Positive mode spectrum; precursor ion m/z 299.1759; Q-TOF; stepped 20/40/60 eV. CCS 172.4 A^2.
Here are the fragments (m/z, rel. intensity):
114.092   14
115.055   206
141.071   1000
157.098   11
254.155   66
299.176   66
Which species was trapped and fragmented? [M+H]+
Neutral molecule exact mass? 298.1681
Q: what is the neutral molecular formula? C18H22N2O2
Count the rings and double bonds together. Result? 9
Moieties: amide; methoxy; tertiary amine; benzene ring; pyrrolidine
Structure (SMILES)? COCC1(C(N)=O)CCCN1Cc1ccc2ccccc2c1
